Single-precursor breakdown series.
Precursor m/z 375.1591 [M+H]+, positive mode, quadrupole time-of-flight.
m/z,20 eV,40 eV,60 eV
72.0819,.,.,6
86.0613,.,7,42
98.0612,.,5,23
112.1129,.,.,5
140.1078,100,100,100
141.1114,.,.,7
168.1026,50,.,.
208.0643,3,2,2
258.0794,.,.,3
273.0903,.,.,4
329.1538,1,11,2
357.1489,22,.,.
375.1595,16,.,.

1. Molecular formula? C19H23ClN4O2
2. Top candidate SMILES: Cc1cc(NC(=O)C(C(C)C)N2CCCC2=O)nn1-c1ccccc1Cl
